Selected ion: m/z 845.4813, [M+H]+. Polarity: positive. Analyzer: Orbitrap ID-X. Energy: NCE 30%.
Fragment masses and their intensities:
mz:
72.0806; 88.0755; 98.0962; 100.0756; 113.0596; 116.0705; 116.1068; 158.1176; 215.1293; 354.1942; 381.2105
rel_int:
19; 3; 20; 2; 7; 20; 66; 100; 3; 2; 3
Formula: C43H65FN6O10
Name: Solithromycin
Smiles: c1cc(N)cc(-c2cn(CCCCN3C(=O)OC4(C)C(CC)OC(=O)C(C)(F)C(=O)C(C)C(OC5OC(C)CC(N(C)C)C5O)C(C)(OC)CC(C)C(=O)C(C)C34)nn2)c1
